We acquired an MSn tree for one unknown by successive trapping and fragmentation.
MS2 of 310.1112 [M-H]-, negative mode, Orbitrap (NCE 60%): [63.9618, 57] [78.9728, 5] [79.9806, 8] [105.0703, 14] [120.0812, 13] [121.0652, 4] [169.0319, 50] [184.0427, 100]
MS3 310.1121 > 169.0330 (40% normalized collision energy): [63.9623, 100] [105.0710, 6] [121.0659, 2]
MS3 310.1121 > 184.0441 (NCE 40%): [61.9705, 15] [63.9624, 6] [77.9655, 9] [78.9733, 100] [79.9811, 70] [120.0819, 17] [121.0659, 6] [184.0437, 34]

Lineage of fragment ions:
C15H20NO4S- -(C7H11NO2)-> C8H9O2S-
C15H20NO4S- -(C7H10O2)-> C8H10NO2S-
Formula	C15H21NO4S
Smiles	Cc1ccc(C)c(S(=O)(=O)NC2(C(=O)O)CCCCC2)c1
